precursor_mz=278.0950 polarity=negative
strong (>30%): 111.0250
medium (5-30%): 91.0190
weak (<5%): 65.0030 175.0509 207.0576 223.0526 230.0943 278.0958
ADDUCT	[M-H]-
FORMULA	C13H14FN3O3
SMILES	N(C(=O)C(C)Oc1ccccc1F)c1nonc1CC
INSTRUMENT	Bruker timsTOF Pro 2
COLLISION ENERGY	stepped 20/40/60 eV
CCS	161.2
